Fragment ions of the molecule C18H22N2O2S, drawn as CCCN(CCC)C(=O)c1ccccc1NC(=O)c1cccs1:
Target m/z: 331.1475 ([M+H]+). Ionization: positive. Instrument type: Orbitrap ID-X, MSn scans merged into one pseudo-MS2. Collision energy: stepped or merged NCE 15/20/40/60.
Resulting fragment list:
41.039 (12) 43.054 (15) 60.081 (16) 63.023 (9) 64.018 (6) 82.995 (4) 90.034 (48) 102.127 (100)
110.990 (76) 146.024 (85) 230.027 (84)
